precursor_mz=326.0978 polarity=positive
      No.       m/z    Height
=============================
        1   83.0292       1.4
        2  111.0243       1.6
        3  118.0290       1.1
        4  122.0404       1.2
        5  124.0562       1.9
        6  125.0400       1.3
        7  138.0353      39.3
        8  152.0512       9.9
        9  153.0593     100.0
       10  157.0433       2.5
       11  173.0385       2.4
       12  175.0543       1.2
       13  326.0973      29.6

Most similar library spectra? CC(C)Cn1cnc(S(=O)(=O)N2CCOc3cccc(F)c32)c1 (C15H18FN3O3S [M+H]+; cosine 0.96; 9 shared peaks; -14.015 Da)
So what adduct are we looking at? [M+H]+
What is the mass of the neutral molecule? 325.0896
Formula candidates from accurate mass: C14H16FN3O3S (+2.7 ppm), C11H20NO8P (-6.6 ppm), C8H17Cl2N9O (-8.6 ppm); 67 CHNOPSFCl formulas within 10 ppm
Identify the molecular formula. C14H16FN3O3S
Identify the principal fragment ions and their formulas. 152.0512 C8H7FNO+; 138.0353 C7H5FNO+
Best-matching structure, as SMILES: CC(C)n1cnc(S(=O)(=O)N2CCOc3cccc(F)c32)c1
Instrument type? Bruker timsTOF Pro 2
Collision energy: stepped 20/40/60 eV
CCS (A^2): 171.6
